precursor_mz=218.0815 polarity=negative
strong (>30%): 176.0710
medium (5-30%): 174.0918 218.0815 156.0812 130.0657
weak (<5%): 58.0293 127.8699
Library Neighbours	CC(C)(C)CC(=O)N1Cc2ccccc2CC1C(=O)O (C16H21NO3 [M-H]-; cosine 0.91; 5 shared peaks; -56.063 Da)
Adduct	[M-H]-
Formula	C12H13NO3
Fragments	176.0710 C10H10NO2-, 174.0918 C11H12NO-, 156.0812 C11H10N-, 130.0657 C9H8N-, 58.0293 C2H4NO-
Smiles	CC(=O)N1Cc2ccccc2CC1C(=O)O
Instrument	Orbitrap ID-X
Collision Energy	NCE 20
